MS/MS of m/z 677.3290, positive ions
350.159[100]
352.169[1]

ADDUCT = [2M+Na]+
FORMULA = C17H21N5O2
INSTRUMENT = Bruker timsTOF Pro 2
COLLISION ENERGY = stepped 20/40/60 eV
CCS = 277.1
